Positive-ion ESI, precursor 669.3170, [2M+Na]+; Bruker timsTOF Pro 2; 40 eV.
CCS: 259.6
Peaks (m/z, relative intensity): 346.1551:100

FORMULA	C16H22FN3O3
